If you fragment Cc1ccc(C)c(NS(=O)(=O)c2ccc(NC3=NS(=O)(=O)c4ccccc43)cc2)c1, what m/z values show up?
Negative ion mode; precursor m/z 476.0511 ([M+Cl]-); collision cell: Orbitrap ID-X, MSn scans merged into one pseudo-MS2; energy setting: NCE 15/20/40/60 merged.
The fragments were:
m/z:
122.024 191.062 195.056 196.063 256.031 259.018 272.026 440.074
Relative intensity:
0.05 0.03 0.08 0.04 1.00 0.03 0.03 0.23
ion:
- [C13H7N2-] - - - - - [C21H18N3O4S2-]
